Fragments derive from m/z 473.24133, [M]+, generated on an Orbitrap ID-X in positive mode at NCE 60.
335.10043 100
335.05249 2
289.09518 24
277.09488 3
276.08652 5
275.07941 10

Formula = C27H32F3N2O2+
Groups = ester, benzene ring, imidazole, trifluoromethyl
Smiles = CC1CCC(C(C)C)C(OC(=O)Cn2c(-c3cccc(C(F)(F)F)c3)[n+](C)c3ccccc32)C1
